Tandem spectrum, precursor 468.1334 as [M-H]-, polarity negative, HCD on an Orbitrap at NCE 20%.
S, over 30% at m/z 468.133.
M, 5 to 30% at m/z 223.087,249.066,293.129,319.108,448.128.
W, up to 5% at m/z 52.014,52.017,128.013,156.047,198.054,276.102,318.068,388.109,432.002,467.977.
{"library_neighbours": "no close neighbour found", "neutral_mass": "469.1425", "candidate_formulas": "C13H28ClF3N7O2PS (+0.7 ppm), C13H22F2N9O6P (+1.7 ppm), C18H25F2NO11 (+2.4 ppm), C22H20F5N3O3 (-3.8 ppm), C12H26F2N5O10P (+4.6 ppm); 149 CHNOPSFCl formulas within 5 ppm", "formula": "C22H20F5N3O3", "class": "Organoheterocyclic compounds > Benzazepines > Dibenzazepines", "smiles": "CC(C)(C(=O)NCC(F)(F)C(F)(F)F)C(=O)NC1C(=O)Nc2ccccc2-c2ccccc21"}
